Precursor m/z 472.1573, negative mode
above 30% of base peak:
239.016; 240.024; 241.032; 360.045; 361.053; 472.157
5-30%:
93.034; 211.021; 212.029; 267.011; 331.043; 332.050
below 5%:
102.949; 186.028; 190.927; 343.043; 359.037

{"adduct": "[M-H]-", "formula": "C28H27NO4S", "fragments": "361.053 C21H13O4S-, 267.011 C15H7O3S-, 241.032 C14H9O2S-, 240.024 C14H8O2S-, 239.016 C14H7O2S-, 212.029 C13H8OS-, 211.021 C13H7OS-, 93.034 C6H5O-", "smiles": "O=C(c1ccc(OCCN2CCCCC2)cc1)c1c(-c2ccc(O)cc2)sc2cc(O)ccc12", "name": "raloxifene", "instrument": "Orbitrap ID-X", "collision_energy": "NCE 20/45/60 merged"}
